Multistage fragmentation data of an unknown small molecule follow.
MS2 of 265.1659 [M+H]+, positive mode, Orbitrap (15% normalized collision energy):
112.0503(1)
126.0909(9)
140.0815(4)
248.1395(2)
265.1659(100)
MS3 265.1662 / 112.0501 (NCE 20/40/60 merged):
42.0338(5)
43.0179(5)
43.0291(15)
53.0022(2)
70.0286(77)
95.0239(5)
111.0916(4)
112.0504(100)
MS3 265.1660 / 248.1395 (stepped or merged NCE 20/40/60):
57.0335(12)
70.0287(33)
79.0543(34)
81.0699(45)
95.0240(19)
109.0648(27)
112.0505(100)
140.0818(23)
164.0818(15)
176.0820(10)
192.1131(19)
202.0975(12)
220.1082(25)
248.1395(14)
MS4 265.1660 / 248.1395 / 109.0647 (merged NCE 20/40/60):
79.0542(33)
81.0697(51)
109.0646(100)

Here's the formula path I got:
C13H21N4O2+, minus C9H15NO gives C4H6N3O+
C13H21N4O2+, minus H3N gives C13H18N3O2+, minus C6H9N3O gives C7H9O+
- Deduce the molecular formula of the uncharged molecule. C13H20N4O2
- Structure, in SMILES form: CCOc1ccnc(NC2CCC(C(N)=O)CC2)n1
